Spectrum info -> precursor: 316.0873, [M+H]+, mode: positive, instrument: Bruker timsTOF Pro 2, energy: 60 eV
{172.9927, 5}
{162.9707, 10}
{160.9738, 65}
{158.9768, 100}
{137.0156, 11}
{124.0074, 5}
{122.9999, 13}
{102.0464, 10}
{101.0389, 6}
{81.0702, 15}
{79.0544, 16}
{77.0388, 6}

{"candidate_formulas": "C15H19Cl2NO2 (+2.3 ppm), C12H7F2N9 (+2.5 ppm), C10H21NO6S2 (-3.2 ppm), C11H17N5O2S2 (-7.4 ppm), C13H17NO6S (+7.5 ppm); 58 CHNOPSFCl formulas within 10 ppm", "formula": "C15H19Cl2NO2", "precursor_ion": "C15H20Cl2NO2+", "fragments": "158.9768 C7H5Cl2+; 137.0156 C8H6Cl+; 122.9999 C7H4Cl+; 81.0702 C6H9+; 79.0544 C6H7+", "smiles": "O=C(CCc1ccc(Cl)cc1Cl)NC1CCC(O)CC1"}
